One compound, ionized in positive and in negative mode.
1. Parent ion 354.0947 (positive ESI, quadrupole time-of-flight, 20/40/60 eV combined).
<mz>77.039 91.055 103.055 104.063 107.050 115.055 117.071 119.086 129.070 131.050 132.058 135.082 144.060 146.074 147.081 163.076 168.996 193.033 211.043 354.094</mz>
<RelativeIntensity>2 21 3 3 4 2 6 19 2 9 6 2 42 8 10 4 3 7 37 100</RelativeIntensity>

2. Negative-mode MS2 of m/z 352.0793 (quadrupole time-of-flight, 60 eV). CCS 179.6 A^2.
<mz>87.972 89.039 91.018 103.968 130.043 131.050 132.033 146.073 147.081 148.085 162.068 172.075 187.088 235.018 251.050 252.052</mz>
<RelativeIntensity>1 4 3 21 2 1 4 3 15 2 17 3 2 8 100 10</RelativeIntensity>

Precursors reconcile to 353.0874 from 354.0947 as [M+H]+; 353.0866 from 352.0793 as [M-H]-.
What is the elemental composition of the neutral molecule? C15H19N3O3S2. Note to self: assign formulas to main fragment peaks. from the [M-H]- precursor, 147.081 C10H11O-; 91.018 C6H3O-; 89.039 C7H5-. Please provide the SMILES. CC(C)c1nnc(NS(=O)(=O)c2cccc3c2OC(C)(C)C3)s1.
